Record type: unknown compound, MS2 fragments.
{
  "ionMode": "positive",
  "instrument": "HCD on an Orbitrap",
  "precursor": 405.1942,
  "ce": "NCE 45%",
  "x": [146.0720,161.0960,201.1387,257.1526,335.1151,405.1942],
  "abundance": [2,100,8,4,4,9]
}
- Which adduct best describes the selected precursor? [M+H]+
- Suggest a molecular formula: C20H28N4O3S
- Structure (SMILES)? Cn1cc(S(=O)(=O)N2CCCN(C(=O)c3ccc(C(C)(C)C)cc3)CC2)cn1
